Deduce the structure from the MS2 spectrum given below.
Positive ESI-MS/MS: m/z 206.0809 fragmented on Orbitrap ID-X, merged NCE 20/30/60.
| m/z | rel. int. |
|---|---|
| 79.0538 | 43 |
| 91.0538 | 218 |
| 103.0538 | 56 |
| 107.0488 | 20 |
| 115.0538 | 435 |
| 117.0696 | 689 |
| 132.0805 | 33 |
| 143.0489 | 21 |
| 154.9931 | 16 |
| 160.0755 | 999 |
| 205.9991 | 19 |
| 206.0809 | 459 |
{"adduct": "[M+H]+", "formula": "C11H11NO3", "smiles": "O=C(O)C1(c2ccccc2)CNC(=O)C1"}
